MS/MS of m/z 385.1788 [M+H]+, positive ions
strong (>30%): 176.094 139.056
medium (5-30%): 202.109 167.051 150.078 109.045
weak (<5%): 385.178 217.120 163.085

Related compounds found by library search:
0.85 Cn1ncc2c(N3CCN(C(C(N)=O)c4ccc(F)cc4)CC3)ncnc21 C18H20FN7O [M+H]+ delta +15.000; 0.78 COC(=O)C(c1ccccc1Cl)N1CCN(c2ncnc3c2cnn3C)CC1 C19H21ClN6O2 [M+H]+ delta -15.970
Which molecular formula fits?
C19H21FN6O2
Which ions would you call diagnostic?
109.045 = fluorobenzyl
Inferred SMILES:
COC(=O)C(c1ccc(F)cc1)N1CCN(c2ncnc3c2cnn3C)CC1
Instrument:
Bruker timsTOF Pro 2
Collision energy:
40 eV
Collision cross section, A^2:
194.3
